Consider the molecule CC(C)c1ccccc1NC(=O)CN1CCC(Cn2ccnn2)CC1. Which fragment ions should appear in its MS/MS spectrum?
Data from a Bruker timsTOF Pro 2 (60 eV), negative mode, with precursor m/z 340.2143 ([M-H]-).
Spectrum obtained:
dominant [over 30%]: m/z 174.0918 [C11H12NO-]
intermediate [5 to 30%]: m/z 68.0256 [C2H2N3-], 132.0447 [C8H6NO-], 134.0972 [C9H12N-], 159.0689 [C8H7N4-], 191.1179 [C11H15N2O-]
minor [up to 5%]: m/z 158.0607 [C10H8NO-], 271.1821 [C17H23N2O-]
Ion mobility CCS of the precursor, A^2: 187.6
